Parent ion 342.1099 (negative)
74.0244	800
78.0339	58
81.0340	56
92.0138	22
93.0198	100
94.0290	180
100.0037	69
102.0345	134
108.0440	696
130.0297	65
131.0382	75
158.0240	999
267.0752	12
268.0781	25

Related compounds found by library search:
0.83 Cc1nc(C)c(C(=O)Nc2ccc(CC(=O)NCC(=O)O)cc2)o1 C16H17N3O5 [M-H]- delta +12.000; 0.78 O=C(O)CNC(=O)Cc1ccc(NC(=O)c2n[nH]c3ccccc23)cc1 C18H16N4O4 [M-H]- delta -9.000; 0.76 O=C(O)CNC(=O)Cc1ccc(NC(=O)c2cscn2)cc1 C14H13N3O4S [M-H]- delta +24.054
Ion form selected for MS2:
[M-H]-
Which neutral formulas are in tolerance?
C17H17N3O5 (+1.0 ppm), C18H13N7O (-2.9 ppm), C15H22NO6P (-3.8 ppm), C16H18N5O2P (-7.7 ppm), C12H20ClF6NO (+10.0 ppm); 70 CHNOPSFCl formulas within 10 ppm
Molecular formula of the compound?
C17H17N3O5
Q: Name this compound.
2-{2-[4-(1-methyl-6-oxo-1,6-dihydropyridine-2-amido)phenyl]acetamido}acetic acid
Structure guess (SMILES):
Cn1c(C(=O)Nc2ccc(CC(=O)NCC(=O)O)cc2)cccc1=O
MS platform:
Bruker timsTOF Pro 2
CE:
60 eV
Collision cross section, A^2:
203.4
